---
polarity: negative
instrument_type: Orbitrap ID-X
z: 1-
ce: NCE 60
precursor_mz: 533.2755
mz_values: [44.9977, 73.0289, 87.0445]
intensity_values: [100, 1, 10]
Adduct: [M+HCOO]-
Candidate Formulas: C28H40O7 (-0.2 ppm), C23H47Cl2FN2OS (+0.6 ppm), C18H38F2N6O7 (+0.6 ppm), C23H37N8O2P (-0.8 ppm), C21H46ClFN4OS2 (-2.6 ppm); 75 CHNOPSFCl formulas within 5 ppm
Formula: C28H40O7
Fragments: 87.0445 C4H7O2-, 44.9977 CHO2-
Class: Lipids and lipid-like molecules > Steroids and steroid derivatives > Pregnane steroids
Smiles: C(CC)C(=O)OC1(C(=O)COC(=O)CC)CCC2C3CCC4=CC(=O)CCC4(C)C3C(O)CC21C
Name: Hydrocortisone buteprate
